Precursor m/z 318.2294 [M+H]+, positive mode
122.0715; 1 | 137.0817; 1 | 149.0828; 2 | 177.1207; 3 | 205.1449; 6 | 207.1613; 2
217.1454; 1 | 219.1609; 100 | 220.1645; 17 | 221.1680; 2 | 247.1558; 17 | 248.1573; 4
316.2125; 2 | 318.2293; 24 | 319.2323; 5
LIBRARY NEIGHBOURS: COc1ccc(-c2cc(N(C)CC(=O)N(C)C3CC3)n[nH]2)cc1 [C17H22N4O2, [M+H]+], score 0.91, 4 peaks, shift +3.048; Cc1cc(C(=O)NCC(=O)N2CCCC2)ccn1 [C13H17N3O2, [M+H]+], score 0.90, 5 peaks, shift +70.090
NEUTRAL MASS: 317.2216
CANDIDATE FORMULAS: C17H27N5O (+1.8 ppm), C16H32ClN3O (-4.0 ppm), C12H27F4N5 (+5.9 ppm), C14H31N5OS (-8.9 ppm); 8 CHNOPSFCl formulas within 10 ppm
FORMULA: C17H27N5O
FRAGMENTS: 247.1558 C13H19N4O+; 219.1609 C12H19N4+; 205.1449 C11H17N4+
SMILES: CC1CCCN(c2cc(N(C)CC(=O)N3CCCC3)ncn2)C1
NAME: 2-{methyl[6-(3-methylpiperidin-1-yl)pyrimidin-4-yl]amino}-1-(pyrrolidin-1-yl)ethan-1-one
INSTRUMENT: Bruker timsTOF Pro 2
COLLISION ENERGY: 40 eV
CCS: 184.5
